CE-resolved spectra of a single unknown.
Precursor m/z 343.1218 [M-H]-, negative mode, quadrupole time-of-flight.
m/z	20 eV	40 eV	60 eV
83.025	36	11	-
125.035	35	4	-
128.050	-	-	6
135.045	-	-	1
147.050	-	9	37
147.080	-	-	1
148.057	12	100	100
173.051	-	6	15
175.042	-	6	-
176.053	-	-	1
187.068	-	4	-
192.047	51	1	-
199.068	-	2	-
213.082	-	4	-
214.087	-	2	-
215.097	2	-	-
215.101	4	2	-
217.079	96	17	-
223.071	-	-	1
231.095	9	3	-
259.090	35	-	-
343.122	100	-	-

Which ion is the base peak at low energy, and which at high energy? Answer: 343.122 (C17H16FN4O3-) and 148.057 (C9H7FN-), respectively.
Q: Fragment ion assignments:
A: 259.090 C14H12FN2O2-, 217.079 C12H10FN2O-, 173.051 C10H6FN2-, 148.057 C9H7FN-, 125.035 C5H5N2O2-, 83.025 C3H3N2O-
Q: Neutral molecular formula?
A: C17H17FN4O3
Q: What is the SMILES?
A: Cc1nnc(C2CN(C(=O)c3cc4c(C)cc(F)cc4[nH]3)CCO2)o1
